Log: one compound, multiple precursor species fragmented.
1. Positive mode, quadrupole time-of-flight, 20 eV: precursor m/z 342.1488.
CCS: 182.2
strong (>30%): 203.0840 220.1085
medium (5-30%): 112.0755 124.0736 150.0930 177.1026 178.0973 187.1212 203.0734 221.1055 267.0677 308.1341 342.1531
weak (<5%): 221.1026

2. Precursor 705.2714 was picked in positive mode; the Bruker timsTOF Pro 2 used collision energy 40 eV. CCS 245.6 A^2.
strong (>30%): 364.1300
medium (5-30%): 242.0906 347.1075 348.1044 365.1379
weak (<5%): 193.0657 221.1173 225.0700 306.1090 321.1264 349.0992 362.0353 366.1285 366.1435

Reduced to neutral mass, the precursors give 341.1415 from 342.1488 as [M+H]+; 341.1411 from 705.2714 as [2M+Na]+.
Q: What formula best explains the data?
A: C15H23N3O4S
Q: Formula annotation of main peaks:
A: from the [M+H]+ precursor, 220.1085 C11H14N3O2+; 178.0973 C9H12N3O+; 177.1026 C10H13N2O+; 150.0930 C9H12NO+
Q: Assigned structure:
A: CC(Nc1ccc(CS(=O)(=O)C(C)(C)C)cc1)C(=O)NC(N)=O
Q: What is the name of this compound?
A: [2-({4-[(2-methylpropane-2-sulfonyl)methyl]phenyl}amino)propanoyl]urea
